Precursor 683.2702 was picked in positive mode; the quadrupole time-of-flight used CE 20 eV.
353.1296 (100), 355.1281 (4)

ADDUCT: [2M+Na]+
FORMULA: C18H22N2O2S
PRECURSOR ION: C36H44N4NaO4S2+
